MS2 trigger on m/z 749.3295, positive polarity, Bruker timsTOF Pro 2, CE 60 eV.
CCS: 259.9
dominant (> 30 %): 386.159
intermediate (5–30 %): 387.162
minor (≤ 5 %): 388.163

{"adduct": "[2M+Na]+", "formula": "C20H21N5O2"}
